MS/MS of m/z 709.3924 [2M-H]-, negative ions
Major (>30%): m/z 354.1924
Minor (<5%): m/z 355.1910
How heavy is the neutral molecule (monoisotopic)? 355.2008. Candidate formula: C19H25N5O2. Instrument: Bruker timsTOF Pro 2. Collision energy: 40 eV. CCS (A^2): 261.6.
